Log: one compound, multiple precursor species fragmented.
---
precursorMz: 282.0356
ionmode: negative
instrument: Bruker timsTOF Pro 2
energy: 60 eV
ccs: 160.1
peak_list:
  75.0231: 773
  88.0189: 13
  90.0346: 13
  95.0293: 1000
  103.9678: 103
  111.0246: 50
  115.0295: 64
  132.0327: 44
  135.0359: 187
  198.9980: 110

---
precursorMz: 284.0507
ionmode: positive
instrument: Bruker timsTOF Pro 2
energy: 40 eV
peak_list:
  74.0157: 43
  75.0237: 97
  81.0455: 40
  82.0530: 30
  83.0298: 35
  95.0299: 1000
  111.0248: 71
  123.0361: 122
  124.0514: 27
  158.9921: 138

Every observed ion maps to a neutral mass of 283.0429 from 282.0356 as [M-H]-; 283.0434 from 284.0507 as [M+H]+.
Q: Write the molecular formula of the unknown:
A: C11H10FN3O3S
Q: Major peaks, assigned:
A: from the [M-H]- precursor, 75.0231 C6H3-
Q: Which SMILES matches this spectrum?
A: O=S(=O)(Nc1nnc(C2CC2)o1)c1ccccc1F
